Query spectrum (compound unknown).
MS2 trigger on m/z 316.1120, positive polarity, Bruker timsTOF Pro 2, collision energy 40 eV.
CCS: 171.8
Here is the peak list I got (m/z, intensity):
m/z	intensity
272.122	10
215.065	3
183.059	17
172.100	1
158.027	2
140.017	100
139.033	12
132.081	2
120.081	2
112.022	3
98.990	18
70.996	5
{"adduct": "[M+H]+", "neutral_mass": "315.1041", "precursor_ion": "C16H18N3O2S+", "fragments": "183.059 C8H11N2OS+; 140.017 C6H6NOS+; 139.033 C6H7N2S+", "formula": "C16H17N3O2S", "rdbe": "10", "groups": "amide, lactam, benzene ring, piperazine, thiazole", "smiles": "c1cccc(N2CCN(C(=O)c3nc(C)sc3C)CC2=O)c1"}
